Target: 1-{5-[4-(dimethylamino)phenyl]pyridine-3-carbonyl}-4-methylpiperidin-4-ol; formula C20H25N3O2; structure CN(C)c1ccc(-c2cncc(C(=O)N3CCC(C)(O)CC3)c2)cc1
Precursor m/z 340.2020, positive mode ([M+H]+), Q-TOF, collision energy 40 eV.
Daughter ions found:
MZ           Intensity
340.2035     58
324.1723     5
266.1296     3
254.1300     4
243.1139     3
227.1186     100
199.1237     51
198.1149     5
197.1083     7
184.1006     12
183.0930     4
172.1131     7
160.1004     3
157.0889     3
155.0739     14
154.0660     2
114.0927     2
